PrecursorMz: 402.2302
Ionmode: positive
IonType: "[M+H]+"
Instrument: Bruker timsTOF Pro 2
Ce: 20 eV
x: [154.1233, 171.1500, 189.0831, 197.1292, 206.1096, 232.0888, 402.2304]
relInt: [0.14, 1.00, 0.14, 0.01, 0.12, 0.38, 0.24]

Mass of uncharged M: 401.2227
Candidate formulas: C21H28FN5O2 (+0.5 ppm), C14H36N5O4PS (+0.9 ppm), C23H31NO5 (+6.7 ppm); 60 CHNOPSFCl formulas within 10 ppm
Determine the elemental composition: C21H28FN5O2
Elucidated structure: Cn1ccnc1C(NC(=O)NCCCN1CCCCCC1=O)c1cccc(F)c1
